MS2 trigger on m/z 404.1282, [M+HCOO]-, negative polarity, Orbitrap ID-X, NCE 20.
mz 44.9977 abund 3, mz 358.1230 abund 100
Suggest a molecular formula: C18H21N3O3S. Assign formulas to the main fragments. 358.1230 C18H20N3O3S-. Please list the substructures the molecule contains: amide, sulfone, aniline nitrogen, benzene ring, pyridine. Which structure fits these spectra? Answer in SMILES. O=S1(=O)CCC(NC(=O)c2ccc(N(C)c3ccccc3)nc2)CC1.
